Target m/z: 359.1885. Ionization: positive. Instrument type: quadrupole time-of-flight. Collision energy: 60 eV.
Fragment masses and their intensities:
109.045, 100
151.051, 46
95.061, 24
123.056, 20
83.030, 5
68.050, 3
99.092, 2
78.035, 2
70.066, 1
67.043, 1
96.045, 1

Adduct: [M+H]+
Precursor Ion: C19H24FN4O2+
Diagnostic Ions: 109.045 = fluorobenzyl
Formula: C19H23FN4O2
Rdbe: 10
Groups: tertiary amine, urea, benzene ring, pyridine, aryl fluoride
Smiles: Cn1cccc(NC(=O)N2CCCN(Cc3ccc(F)cc3)CC2)c1=O
